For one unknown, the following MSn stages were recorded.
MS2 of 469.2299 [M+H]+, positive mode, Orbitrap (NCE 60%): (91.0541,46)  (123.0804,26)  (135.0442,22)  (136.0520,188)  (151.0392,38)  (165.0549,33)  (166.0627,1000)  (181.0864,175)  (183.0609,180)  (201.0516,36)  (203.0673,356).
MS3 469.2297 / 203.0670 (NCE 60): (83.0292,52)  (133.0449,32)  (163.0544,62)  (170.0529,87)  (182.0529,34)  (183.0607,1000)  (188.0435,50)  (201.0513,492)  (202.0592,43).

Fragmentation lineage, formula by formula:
C27H31F2N2O3+, minus C14H22N2O3 gives C13H9F2+
formula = C27H30F2N2O3
smiles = c1(OC)c(OC)ccc(CN2CCN(C(c3ccc(F)cc3)c3ccc(F)cc3)CC2)c1OC
name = lomerizine
